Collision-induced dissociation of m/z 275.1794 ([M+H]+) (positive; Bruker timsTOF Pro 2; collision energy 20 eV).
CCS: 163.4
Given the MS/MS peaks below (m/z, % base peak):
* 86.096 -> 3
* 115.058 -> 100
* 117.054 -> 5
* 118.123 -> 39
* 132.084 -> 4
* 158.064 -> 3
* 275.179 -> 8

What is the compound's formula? C13H26N2O2S. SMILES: COCC(NC(=O)NCC1(C)CCCS1)C(C)C.
